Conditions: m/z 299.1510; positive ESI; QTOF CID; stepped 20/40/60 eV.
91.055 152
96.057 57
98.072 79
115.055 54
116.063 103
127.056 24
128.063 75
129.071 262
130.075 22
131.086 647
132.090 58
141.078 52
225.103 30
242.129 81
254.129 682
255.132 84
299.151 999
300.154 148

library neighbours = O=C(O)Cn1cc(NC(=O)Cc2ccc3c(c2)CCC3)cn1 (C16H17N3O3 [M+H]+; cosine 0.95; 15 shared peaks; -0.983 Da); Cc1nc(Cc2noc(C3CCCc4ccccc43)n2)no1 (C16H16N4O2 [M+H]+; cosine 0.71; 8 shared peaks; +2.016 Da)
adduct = [M+H]+
formula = C16H18N4O2
fragments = 254.129 C15H16N3O+; 242.129 C14H16N3O+; 131.086 C10H11+; 129.071 C10H9+; 128.063 C10H8+; 116.063 C9H8+; 98.072 C4H8N3+; 91.055 C7H7+
diagnostic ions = 91.055 = benzyl/tropylium
rdbe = 10
name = N-[1-(carbamoylmethyl)-1H-pyrazol-4-yl]-2-(2,3-dihydro-1H-inden-5-yl)acetamide
smiles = NC(=O)Cn1cc(NC(=O)Cc2ccc3c(c2)CCC3)cn1
